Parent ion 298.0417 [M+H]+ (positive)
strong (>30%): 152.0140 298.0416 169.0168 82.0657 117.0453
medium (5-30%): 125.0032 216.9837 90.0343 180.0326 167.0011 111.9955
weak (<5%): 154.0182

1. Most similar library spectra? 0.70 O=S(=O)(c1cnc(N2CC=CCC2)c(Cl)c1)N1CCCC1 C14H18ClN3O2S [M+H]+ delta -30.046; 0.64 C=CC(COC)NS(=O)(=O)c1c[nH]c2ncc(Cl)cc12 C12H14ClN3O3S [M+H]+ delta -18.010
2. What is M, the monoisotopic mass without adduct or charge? 297.0339
3. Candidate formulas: C7H9F2N5O4S (+0.3 ppm), C12H12ClN3O2S (+1.8 ppm), C16H9FNO2P (-3.6 ppm), C12H6F3N3O3 (-5.7 ppm), C7H12ClF4N3OS (+6.2 ppm); 60 CHNOPSFCl formulas within 10 ppm
4. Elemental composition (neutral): C12H12ClN3O2S
5. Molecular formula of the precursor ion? C12H13ClN3O2S+
6. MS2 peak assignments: 216.9837 C7H6ClN2O2S+, 117.0453 C7H5N2+, 82.0657 C5H8N+
7. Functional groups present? sulfonamide; pyridine; aryl chloride; alkyne
8. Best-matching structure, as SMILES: CC#CCN(C)S(=O)(=O)c1c[nH]c2ncc(Cl)cc12
9. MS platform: Bruker timsTOF Pro 2
10. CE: stepped 20/40/60 eV
11. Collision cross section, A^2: 167.1
